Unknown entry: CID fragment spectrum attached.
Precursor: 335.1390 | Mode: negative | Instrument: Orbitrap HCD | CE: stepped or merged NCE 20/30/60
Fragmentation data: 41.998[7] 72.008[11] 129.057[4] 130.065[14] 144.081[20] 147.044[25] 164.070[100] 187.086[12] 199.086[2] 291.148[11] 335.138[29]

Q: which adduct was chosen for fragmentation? [M-H]-. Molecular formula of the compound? C20H20N2O3. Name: EiM08-12773. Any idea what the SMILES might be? OC(=O)C(Cc1ccccc1)NC(=O)Cn1c(C)cc2ccccc21.
